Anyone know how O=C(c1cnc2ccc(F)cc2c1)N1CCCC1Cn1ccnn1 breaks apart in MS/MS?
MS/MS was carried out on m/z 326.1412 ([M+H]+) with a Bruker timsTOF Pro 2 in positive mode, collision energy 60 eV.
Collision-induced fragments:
[146.040:100],[126.034:12],[174.035:8],[119.029:7],[154.040:6],[160.055:4],[187.067:3],[99.024:2]
